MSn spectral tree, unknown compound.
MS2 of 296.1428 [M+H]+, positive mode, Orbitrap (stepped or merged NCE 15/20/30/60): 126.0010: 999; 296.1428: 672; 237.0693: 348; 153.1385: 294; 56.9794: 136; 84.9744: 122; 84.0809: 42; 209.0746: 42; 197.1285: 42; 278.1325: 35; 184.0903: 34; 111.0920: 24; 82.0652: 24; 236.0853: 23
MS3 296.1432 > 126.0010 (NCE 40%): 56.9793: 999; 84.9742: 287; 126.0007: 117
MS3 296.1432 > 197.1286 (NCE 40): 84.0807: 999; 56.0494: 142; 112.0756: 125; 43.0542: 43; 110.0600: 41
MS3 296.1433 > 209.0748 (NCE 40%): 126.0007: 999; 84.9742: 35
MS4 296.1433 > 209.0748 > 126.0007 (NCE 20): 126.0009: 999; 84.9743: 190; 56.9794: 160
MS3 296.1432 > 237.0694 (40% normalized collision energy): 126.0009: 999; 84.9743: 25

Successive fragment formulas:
C14H22N3O2S+ -(C9H18N2O)-> C5H4NOS+
C14H22N3O2S+ -(C4H5NS)-> C10H17N2O2+
C14H22N3O2S+ -(C4H9NO)-> C10H13N2OS+ -(C5H9N)-> C5H4NOS+
C14H22N3O2S+ -(C3H9N)-> C11H13N2O2S+
FORMULA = C14H21N3O2S
NAME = 1-(3-methyl-1,2-thiazole-4-carbonyl)-N-propylpiperidine-3-carboxamide
SMILES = CCCNC(=O)C1CCCN(C(=O)c2csnc2C)C1
